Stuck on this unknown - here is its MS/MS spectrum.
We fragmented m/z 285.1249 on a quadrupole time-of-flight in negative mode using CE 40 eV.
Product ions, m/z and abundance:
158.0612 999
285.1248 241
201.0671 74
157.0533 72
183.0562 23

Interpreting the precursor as [M-H]- gives M = 285.1249 + 1.0073, i.e. 286.1322 Da.
Entry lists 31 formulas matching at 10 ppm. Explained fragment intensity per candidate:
C16H18N2O3 +1.5 ppm, 100%
C10H19N6O2P +5.1 ppm, 100%
C9H15FN8O2 +6.9 ppm, 100%
Tie-break: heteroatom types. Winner C16H18N2O3 (+1.5 ppm, RDBE 9); runner-up C10H19N6O2P needs more element kinds.
Candidate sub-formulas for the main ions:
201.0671 C11H9N2O2-, loss of C5H8O
158.0612 C10H8NO-, loss of C6H9NO2
157.0533 C10H7NO-, loss of C6H10NO2
Our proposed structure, Cc1cccc2c(O)c(C(=O)NC3CCOCC3)cnc12, matches the formula C16H18N2O3.
